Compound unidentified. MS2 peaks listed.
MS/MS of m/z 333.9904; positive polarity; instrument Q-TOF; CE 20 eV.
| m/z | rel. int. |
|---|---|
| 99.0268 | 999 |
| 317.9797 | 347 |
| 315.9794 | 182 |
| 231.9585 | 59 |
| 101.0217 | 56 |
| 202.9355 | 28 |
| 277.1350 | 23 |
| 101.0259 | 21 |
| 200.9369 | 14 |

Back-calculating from [M+H]+, 333.9904 - 1.0073 yields a neutral mass of 332.9831 Da.
Elemental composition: C12H13BrFNO2S, -1.0 ppm, RDBE 6.
Taking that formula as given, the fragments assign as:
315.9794 C12H12BrFNOS+, loss of water (H2O)
99.0268 C5H7S+, loss of C7H7BrFNO2
Possible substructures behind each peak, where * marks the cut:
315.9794 *C1(CNC(=O)c2cc(Br)ccc2F)CCSC1
99.0268 *CC1(*)CCSC1
ID: O=C(NCC1(O)CCSC1)c1cc(Br)ccc1F  FORMULA: C12H13BrFNO2S
